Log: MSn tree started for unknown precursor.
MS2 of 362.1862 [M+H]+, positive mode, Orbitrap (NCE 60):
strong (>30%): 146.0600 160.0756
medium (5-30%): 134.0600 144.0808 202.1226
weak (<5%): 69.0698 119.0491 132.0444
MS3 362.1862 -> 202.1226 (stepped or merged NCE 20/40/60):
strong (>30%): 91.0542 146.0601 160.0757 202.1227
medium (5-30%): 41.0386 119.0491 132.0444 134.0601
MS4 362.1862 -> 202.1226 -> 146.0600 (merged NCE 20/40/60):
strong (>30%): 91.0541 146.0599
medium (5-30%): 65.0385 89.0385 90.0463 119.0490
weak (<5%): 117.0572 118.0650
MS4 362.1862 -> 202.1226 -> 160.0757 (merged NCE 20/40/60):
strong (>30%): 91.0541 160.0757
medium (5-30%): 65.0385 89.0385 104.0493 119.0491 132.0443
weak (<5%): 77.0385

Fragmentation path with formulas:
C22H24N3O2+ -(C9H8N2O)-> C13H16NO+ -(C4H8)-> C9H8NO+
C22H24N3O2+ -(C9H8N2O)-> C13H16NO+ -(C3H6)-> C10H10NO+
Formula: C22H23N3O2
Smiles: CC(C)CC(C(=O)Nc1cccc2[nH]ccc12)N1Cc2ccccc2C1=O
